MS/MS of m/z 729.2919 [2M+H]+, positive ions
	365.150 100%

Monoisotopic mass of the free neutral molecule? 364.1423. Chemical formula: C21H20N2O4. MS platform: Bruker timsTOF Pro 2. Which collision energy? 20 eV. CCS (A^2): 264.5.
